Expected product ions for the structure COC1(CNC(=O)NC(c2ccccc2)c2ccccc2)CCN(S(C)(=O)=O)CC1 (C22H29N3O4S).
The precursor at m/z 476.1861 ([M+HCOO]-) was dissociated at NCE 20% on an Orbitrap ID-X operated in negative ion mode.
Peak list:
#m/z | norm. int. | annotation
44.998 | 100 | 
189.069 | 20 | 
208.075 | 16 | C6H14N3O3S-
398.154 | 21 | C21H24N3O3S-
430.180 | 70 | C22H28N3O4S-
